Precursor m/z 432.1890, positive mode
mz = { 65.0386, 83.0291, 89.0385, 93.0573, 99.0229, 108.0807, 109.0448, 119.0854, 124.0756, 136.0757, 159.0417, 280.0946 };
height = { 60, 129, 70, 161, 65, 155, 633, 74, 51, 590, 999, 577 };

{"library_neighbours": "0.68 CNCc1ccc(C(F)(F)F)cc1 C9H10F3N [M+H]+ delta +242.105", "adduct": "[M+H]+", "candidate_formulas": "C23H24F3N3O2 (-0.8 ppm), C16H21F4N9O (+2.8 ppm), C15H32Cl2FN7S (+3.8 ppm); 69 CHNOPSFCl formulas within 5 ppm", "formula": "C23H24F3N3O2", "precursor_ion": "C23H25F3N3O2+", "fragments": "280.0946 C15H13F3NO+, 159.0417 C8H6F3+, 136.0757 C8H10NO+, 109.0448 C7H6F+, 93.0573 C6H7N+", "name": "DM-01", "smiles": "Cc1cc(C)c(CNC(=O)c2c(C)cn(Cc3ccc(C(F)(F)F)cc3)c2C)c(=O)[nH]1", "instrument": "Orbitrap ID-X, MSn scans merged into one pseudo-MS2", "collision_energy": "merged NCE 20/30/40/60"}
